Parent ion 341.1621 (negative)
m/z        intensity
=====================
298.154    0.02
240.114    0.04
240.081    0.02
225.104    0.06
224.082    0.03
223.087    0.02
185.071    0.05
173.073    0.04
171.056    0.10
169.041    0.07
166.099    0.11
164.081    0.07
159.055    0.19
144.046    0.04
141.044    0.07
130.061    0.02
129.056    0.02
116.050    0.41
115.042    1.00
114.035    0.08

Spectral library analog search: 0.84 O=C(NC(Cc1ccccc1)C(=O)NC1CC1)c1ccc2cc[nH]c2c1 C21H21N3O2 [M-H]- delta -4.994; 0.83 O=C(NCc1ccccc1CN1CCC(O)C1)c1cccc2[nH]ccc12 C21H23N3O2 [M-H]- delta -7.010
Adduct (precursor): [M-H]-
Assigned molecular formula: C18H22N4O3
Give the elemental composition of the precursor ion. C18H21N4O3-
m/z 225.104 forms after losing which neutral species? C4H8N2O2
What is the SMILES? COCCN1C(=O)NC2CN(C(=O)c3cccc4[nH]ccc34)CCC21
Instrument: Bruker timsTOF Pro 2
Energy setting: 60 eV
Collision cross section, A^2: 185.5
